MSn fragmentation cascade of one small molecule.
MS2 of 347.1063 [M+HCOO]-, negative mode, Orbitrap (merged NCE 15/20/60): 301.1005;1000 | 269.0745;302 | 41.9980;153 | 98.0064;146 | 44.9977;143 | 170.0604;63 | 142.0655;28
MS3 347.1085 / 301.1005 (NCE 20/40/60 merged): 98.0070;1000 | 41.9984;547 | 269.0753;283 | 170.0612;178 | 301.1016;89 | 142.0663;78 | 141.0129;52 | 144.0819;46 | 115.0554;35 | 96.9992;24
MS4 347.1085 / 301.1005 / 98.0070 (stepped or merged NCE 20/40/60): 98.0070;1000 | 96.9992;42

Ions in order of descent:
C17H19N2O4S-, minus CH2O2 gives C16H17N2O2S-, minus C12H13NO2 gives C4H4NS-
Question: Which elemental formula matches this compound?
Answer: C16H18N2O2S
Question: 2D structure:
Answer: COC1(CNC(=O)Nc2cccs2)Cc2ccccc2C1
